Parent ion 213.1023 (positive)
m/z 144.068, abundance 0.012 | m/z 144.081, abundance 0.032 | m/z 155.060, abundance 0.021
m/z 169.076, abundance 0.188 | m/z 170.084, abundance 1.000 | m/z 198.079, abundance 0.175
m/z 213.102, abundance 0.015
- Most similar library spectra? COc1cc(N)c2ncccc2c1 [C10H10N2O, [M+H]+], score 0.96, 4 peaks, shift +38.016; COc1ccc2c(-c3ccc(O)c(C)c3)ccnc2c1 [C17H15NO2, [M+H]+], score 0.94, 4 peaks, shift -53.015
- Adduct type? [M+H]+
- Elemental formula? C13H12N2O
- What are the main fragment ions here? 198.079 C12H10N2O+; 170.084 C11H10N2+; 169.076 C11H9N2+
- Which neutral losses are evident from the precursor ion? CH3 (a methyl radical) to 198.079
- Into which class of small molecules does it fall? Alkaloids and derivatives / Harmala alkaloids
- Metabolite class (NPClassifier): Alkaloids > Tryptophan alkaloids > Carboline alkaloids
- Any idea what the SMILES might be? COc1ccc2c(c1)[nH]c1c(C)nccc12
- Proposed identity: Harmine
- Which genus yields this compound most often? Peganum
- MS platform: Orbitrap ID-X
- Collision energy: NCE 60%
